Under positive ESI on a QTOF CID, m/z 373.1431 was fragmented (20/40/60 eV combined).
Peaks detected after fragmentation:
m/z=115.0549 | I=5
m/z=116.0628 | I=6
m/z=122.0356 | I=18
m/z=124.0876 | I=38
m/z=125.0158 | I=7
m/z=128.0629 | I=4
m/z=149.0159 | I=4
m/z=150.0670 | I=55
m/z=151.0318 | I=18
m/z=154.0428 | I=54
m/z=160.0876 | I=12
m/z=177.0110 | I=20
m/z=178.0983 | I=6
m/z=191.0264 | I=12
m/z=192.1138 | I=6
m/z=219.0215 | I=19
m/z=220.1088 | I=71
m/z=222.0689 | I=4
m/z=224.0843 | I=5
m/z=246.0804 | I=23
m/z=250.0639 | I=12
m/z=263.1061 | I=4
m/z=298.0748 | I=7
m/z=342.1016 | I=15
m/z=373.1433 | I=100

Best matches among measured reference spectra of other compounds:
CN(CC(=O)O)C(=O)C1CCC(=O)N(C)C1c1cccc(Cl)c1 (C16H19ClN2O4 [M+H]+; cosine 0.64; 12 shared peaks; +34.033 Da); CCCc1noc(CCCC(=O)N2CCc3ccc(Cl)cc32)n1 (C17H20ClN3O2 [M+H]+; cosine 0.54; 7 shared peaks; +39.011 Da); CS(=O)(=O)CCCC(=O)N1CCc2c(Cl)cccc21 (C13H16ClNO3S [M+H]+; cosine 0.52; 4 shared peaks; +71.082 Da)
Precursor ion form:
[M+H]+
Formulas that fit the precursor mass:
C19H21ClN4O2 (+1.4 ppm), C17H26ClN2O3P (-3.0 ppm), C11H26Cl2N8S (-5.4 ppm), C16H27ClF2O3S (+5.6 ppm), C18H26FO3PS (+9.1 ppm); 106 CHNOPSFCl formulas within 10 ppm
Top-ranked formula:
C19H21ClN4O2
Which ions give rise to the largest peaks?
220.1088 C11H14N3O2+; 154.0428 C8H9ClN+; 150.0670 C7H8N3O+
Anyone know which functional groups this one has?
amide; lactam; benzene ring; pyrazole; aryl chloride
SMILES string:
c1c(Cl)cccc1C1C(C(=O)Nc2cc3n(n2)CCC3)CCC(=O)N1C
